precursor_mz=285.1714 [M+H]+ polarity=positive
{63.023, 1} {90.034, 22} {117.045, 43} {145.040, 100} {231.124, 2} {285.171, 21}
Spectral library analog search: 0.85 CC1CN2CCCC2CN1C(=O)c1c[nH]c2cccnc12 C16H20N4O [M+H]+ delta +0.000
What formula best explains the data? C16H20N4O
Annotate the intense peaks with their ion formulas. 145.040 C8H5N2O+, 117.045 C7H5N2+
Product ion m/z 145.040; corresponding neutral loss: C8H16N2
SMILES: N1(CC2CC2)CCN(C(=O)c2ccc3[nH]ncc3c2)CC1
Instrument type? Bruker timsTOF Pro 2
CE: stepped 20/40/60 eV
CCS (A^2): 173.9
